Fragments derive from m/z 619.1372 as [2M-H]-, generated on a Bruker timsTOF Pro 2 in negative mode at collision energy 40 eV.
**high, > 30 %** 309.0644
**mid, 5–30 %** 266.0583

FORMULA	C14H15ClN2O4
SMILES	CN1C(=O)NC2c3cc(Cl)cc(O)c3OC13CCOCC23
